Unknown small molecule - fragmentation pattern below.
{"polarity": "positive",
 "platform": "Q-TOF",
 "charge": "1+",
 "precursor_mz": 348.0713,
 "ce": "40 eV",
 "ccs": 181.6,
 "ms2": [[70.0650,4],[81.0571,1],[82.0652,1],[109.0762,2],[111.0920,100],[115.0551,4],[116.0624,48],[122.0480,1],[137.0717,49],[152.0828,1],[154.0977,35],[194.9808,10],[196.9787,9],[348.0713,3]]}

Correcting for [M+H]+, the parent compound comes out at 348.0713 - 1.0073 = 347.0640 Da.
Elemental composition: C16H18BrN3O, +2.0 ppm, RDBE 9.
Interpretation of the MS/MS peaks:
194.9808 C9H8Br+, loss of C7H11N3O
154.0977 C7H12N3O+, loss of C9H7Br
137.0717 C7H9N2O+, loss of C9H10BrN
116.0624 C9H8+, loss of C7H11BrN3O
111.0920 C6H11N2+, loss of C10H8BrNO
For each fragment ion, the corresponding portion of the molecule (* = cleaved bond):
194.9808 *C1CCc2c(Br)cccc21
154.0977 *NC(=O)c1c(C)nn(C)c1C
137.0717 *C(=O)c1c(C)nn(C)c1C
116.0624 *c1cccc2c1CCC2*
All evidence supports C16H18BrN3O with the connectivity Cc1nn(C)c(C)c1C(=O)NC1CCc2c(Br)cccc21.
